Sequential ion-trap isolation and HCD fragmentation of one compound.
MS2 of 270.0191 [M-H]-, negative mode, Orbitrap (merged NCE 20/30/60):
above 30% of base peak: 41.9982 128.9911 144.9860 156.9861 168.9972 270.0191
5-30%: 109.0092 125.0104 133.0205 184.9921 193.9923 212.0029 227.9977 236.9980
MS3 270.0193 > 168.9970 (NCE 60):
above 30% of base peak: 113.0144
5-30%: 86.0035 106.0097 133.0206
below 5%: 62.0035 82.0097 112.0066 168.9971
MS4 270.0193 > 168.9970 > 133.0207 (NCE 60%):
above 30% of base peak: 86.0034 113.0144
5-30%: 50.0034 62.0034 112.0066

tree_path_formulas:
C9H6ClFN5O2- -(C2H3N3O2)-> C7H3ClFN2- -(ClH)-> C7H2FN2-
- Suggest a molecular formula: C9H7ClFN5O2
- Class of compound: Halobenzenes
- Top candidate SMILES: Clc1cc(N=C(NO)c2nonc2N)ccc1F
